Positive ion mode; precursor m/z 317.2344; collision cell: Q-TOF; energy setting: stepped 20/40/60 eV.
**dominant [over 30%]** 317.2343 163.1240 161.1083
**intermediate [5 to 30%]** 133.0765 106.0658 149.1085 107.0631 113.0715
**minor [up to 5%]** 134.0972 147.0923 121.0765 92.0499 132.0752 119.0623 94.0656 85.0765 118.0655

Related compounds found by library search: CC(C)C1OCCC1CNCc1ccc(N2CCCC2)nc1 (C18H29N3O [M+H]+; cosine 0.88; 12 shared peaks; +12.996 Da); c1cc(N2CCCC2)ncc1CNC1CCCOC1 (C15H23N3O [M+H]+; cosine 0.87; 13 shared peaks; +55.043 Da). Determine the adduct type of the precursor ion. [M+H]+. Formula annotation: C18H28N4O. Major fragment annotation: 163.1240 C10H15N2+, 161.1083 C10H13N2+, 133.0765 C8H9N2+. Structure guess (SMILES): CC(C)CC1C(=O)NCCN1Cc1ccc(N2CCCC2)nc1.
